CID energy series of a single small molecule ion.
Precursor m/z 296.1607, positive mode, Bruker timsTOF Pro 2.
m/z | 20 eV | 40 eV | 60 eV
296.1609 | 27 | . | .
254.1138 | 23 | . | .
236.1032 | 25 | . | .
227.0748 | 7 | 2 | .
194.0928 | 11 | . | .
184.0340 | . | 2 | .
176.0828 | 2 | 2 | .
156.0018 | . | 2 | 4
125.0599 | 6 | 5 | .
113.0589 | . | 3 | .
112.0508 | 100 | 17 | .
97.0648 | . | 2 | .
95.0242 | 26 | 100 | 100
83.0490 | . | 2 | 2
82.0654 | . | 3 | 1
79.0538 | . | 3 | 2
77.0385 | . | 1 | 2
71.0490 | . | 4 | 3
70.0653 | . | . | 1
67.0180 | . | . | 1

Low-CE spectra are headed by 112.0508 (C4H6N3O+); high-CE spectra are headed by 95.0242 (C4H3N2O+).
- Determine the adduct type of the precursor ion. [M+H]+
- Which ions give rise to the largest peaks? 254.1138 C11H16N3O4+; 236.1032 C11H14N3O3+; 194.0928 C9H12N3O2+; 112.0508 C4H6N3O+; 95.0242 C4H3N2O+
- What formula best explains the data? C14H21N3O4
- Proper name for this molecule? 2-{4-[1-(propan-2-yl)-1H-pyrazole-5-amido]oxan-4-yl}acetic acid
- Tentative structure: CC(C)n1nccc1C(=O)NC1(CC(=O)O)CCOCC1
